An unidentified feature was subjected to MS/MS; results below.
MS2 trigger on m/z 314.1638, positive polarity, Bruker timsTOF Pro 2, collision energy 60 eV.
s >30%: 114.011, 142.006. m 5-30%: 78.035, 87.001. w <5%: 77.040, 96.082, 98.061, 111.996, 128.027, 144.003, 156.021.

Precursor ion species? [M+H]+. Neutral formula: C15H24ClN3O2. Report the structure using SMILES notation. CC(C)NC1(CO)CCN(C(=O)c2cc(Cl)cn2C)CC1.
